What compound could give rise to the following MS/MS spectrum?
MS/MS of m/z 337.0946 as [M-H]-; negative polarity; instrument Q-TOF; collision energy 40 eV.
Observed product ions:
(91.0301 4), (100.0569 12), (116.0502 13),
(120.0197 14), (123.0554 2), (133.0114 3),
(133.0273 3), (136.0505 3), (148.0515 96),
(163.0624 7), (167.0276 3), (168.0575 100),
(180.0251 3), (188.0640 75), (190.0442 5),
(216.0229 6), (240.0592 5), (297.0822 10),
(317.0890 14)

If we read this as [M-H]-, the neutral should be 337.0946 + 1.0073 = 338.1019 Da.
How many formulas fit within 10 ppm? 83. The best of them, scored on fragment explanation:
C7H18ClF3N8S +0.9 ppm, 98%
C12H17F3N4O2S -1.6 ppm, 98%
C15H16F2N4OS +1.7 ppm, 100%
C13H18F3N2O3P +3.4 ppm, 99%
Selected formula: C15H16F2N4OS (error +1.7 ppm, RDBE 9).
Observed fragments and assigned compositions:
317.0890 C15H14FN4OS-, loss of hydrogen fluoride (FH)
297.0822 C15H13N4OS-, loss of F2H2
216.0229 C10H6N3OS-, loss of C5H9F2N
190.0442 C9H8N3S-, loss of C6H7F2NO
100.0569 C5H7FN-, loss of C10H8FN3OS
Record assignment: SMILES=O=C(Nc1nnc(Cc2ccccc2)s1)N1CCCC1C(F)F; formula=C15H16F2N4OS
